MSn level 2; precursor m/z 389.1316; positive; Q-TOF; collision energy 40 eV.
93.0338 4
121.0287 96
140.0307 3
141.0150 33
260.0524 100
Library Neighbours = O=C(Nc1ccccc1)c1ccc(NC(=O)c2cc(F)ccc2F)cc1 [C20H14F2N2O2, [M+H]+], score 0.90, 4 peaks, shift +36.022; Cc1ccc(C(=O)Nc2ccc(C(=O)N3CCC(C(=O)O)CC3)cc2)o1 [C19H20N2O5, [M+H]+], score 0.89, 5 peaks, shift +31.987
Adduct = [M+H]+
Formula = C20H18F2N2O4
Groups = carboxylic acid, amide, benzene ring, piperidine, aryl fluoride
Smiles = O=C(Nc1ccc(C(=O)N2CCC(C(=O)O)CC2)cc1)c1cc(F)ccc1F
